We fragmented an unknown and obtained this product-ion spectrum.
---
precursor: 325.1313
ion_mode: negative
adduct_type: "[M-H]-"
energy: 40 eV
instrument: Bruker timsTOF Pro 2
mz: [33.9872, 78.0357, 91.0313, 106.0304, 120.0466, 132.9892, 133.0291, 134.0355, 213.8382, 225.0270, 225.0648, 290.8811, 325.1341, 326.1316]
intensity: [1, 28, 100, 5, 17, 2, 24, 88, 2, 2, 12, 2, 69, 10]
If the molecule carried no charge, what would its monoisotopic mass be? 326.1379. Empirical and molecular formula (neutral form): C17H18N4O3. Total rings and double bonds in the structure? 11. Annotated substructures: amide, methoxy, benzene ring, pyridine. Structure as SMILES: CCC(NC(=O)c1ccc2n[nH]c(=O)n2c1)c1ccc(OC)cc1.
